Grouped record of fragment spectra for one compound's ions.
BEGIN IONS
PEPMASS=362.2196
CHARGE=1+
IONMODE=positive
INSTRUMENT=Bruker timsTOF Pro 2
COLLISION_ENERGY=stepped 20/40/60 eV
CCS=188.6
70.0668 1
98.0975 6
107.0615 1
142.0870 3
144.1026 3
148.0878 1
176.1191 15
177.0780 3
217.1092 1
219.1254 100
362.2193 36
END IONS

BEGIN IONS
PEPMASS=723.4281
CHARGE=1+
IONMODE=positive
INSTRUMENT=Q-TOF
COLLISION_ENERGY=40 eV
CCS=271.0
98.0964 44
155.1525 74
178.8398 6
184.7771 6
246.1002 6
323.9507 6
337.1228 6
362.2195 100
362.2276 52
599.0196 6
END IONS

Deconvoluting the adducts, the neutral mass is 361.2123 from 362.2196 as [M+H]+; 361.2104 from 723.4281 as [2M+H]+.
Deduce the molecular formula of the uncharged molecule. C18H27N5O3
Assign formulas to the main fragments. from the [M+H]+ precursor, 219.1254 C11H15N4O+, 176.1191 C10H14N3+, 144.1026 C7H14NO2+, 142.0870 C7H12NO2+, 98.0975 C6H12N+
Title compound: 3-methyl-1-({[6-methyl-2-(pyrrolidin-1-yl)pyrimidin-4-yl]methyl}carbamoyl)piperidine-3-carboxylic acid
Proposed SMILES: Cc1cc(CNC(=O)N2CCCC(C)(C(=O)O)C2)nc(N2CCCC2)n1
